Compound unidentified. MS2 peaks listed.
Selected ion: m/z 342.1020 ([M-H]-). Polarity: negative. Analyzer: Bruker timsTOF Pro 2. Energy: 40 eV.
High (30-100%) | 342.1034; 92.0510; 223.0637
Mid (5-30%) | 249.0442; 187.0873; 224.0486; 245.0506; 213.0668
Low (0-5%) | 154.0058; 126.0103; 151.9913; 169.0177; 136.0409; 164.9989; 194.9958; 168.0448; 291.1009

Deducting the [M-H]- adduct from the precursor gives 342.1020 + 1.0073 = 343.1093 Da.
Elemental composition C18H18ClN3O2 (+1.5 ppm, RDBE 11), picked from 67 formulas within 10 ppm.
MS2 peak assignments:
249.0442 C12H10ClN2O2-, loss of C6H7N
245.0506 C13H10ClN2O-, loss of C5H7NO
223.0637 C11H12ClN2O-, loss of C7H5NO
187.0873 C11H11N2O-, loss of C7H6ClNO
92.0510 C6H6N-, loss of C12H11ClN2O2
Identification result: N-[5-chloro-2-(pyrrolidine-1-carbonyl)phenyl]-2-methylpyridine-3-carboxamide (C18H18ClN3O2) with SMILES Cc1ncccc1C(=O)Nc1cc(Cl)ccc1C(=O)N1CCCC1.
